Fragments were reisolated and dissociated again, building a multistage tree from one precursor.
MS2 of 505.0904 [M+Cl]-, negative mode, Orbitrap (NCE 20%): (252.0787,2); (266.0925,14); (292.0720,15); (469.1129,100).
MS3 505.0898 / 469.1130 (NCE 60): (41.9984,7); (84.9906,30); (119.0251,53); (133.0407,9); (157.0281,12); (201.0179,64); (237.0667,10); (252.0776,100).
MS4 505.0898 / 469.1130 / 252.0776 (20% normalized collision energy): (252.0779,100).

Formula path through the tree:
C23H17ClF3N4O4-, minus ClH gives C23H16F3N4O4-, minus C9H6F3NO2 gives C14H10N3O2-
- Proposed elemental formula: C23H17F3N4O4
- Elucidated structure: O=C(Cn1c(=O)n(Cc2ccccc2)c(=O)c2ncccc21)Nc1ccc(OC(F)(F)F)cc1
